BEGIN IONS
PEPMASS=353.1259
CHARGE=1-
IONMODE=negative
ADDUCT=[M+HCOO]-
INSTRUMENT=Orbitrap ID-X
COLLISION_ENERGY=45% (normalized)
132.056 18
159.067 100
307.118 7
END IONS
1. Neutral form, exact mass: 308.1273
2. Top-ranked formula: C17H16N4O2
3. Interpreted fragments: 132.056 C7H6N3-
4. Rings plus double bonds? 12
5. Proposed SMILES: OC(CNc1ncnc2ncccc12)c1ccc2c(c1)CCO2
